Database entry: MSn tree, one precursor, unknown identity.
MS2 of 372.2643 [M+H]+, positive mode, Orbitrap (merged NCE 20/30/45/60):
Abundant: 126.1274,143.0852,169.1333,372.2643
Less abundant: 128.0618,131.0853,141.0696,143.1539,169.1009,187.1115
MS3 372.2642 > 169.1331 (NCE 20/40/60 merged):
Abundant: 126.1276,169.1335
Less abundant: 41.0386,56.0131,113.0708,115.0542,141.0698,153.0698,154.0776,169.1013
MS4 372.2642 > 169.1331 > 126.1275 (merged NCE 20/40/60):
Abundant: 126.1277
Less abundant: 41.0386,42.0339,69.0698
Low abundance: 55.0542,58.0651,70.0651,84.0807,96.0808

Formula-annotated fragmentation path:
C22H34N3O2+ -(C13H17NO)-> C9H17N2O+ -(CHNO)-> C8H16N+
Question: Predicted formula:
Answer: C22H33N3O2
Question: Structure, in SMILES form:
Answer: C1CCCN(CC(C)NC(=O)NC2c3ccccc3CC23CCOCC3)C1
